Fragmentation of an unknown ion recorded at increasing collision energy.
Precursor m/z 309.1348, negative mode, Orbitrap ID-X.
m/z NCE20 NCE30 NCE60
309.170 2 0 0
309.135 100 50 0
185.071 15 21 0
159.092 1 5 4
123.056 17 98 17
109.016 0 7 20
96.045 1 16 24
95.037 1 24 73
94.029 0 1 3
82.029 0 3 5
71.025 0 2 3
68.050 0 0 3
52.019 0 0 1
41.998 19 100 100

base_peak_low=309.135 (C17H17N4O2-); base_peak_high=41.998 (CNO-)
1. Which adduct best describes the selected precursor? [M-H]-
2. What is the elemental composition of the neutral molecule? C17H18N4O2
3. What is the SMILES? c1cc(C)nn(CC(=O)NCCc2c[nH]c3ccccc23)c1=O
